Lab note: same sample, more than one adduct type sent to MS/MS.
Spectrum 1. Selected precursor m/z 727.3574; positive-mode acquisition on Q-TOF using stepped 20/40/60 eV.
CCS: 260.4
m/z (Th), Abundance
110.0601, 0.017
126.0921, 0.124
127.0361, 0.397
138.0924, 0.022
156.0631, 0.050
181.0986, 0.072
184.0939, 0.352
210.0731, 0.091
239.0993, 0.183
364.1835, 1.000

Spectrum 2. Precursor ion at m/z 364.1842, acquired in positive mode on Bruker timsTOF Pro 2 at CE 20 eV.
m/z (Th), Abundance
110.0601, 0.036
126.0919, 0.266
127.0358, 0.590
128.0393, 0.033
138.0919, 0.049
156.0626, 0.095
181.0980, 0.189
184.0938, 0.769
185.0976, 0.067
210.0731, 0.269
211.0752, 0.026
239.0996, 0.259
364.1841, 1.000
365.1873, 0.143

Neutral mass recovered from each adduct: 363.1751 from 727.3574 as [2M+H]+; 363.1769 from 364.1842 as [M+H]+.
Question: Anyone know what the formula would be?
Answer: C19H23F2N3O2
Question: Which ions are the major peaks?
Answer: from the [M+H]+ precursor, 239.0996 C12H13F2N2O+, 210.0731 C11H10F2NO+, 184.0938 C10H12F2N+, 127.0358 C7H5F2+, 126.0919 C7H12NO+
Question: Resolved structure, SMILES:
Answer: CCc1noc(CC)c1CNC(=O)N(Cc1c(F)cccc1F)C1CC1
